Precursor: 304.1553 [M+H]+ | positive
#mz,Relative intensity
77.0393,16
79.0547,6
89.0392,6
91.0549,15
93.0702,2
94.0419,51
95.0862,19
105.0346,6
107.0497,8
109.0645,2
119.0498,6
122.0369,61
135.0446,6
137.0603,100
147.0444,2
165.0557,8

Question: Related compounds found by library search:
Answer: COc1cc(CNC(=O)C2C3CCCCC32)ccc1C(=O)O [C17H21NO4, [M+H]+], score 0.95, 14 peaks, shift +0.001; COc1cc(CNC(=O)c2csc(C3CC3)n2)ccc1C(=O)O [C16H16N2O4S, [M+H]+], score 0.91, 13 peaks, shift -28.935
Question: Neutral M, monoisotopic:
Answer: 303.1471
Question: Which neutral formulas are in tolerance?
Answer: C17H21NO4 (+3.2 ppm), C15H23F2NOS (+3.9 ppm), C11H23F2NO6 (-4.4 ppm), C14H25NO4S (-7.9 ppm); 23 CHNOPSFCl formulas within 10 ppm
Question: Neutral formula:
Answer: C17H21NO4
Question: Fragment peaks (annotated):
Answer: 165.0557 C9H9O3+; 137.0603 C8H9O2+; 122.0369 C7H6O2+; 107.0497 C7H7O+; 95.0862 C7H11+; 94.0419 C6H6O+; 91.0549 C7H7+; 77.0393 C6H5+
Question: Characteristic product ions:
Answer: 135.0446 = methylenedioxybenzyl or methoxybenzoyl, 105.0346 = benzoyl, 91.0549 = benzyl/tropylium, 77.0393 = phenyl
Question: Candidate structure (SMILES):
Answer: COc1cc(CNC(=O)C2CC3CCC2C3)ccc1C(=O)O
Question: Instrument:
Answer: Bruker timsTOF Pro 2
Question: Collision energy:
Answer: 60 eV
Question: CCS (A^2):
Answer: 178.2
